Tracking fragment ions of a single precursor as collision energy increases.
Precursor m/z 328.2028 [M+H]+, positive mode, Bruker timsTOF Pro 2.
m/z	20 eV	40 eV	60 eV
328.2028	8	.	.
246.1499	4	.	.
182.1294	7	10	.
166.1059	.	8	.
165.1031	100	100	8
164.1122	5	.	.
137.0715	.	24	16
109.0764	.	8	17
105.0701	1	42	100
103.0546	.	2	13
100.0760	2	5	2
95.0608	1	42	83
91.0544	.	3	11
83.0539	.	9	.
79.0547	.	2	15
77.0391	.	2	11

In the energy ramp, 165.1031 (C9H13N2O+) starts as the base peak and 105.0701 (C8H9+) ends as it.
Q: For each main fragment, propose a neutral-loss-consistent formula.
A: 165.1031 C9H13N2O+, 137.0715 C7H9N2O+, 109.0764 C6H9N2+, 105.0701 C8H9+, 103.0546 C8H7+, 95.0608 C5H7N2+, 91.0544 C7H7+, 79.0547 C6H7+
Q: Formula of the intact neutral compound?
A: C19H25N3O2
Q: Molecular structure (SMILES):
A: CC(CC(=O)NC1CCCOC1c1cnn(C)c1)c1ccccc1
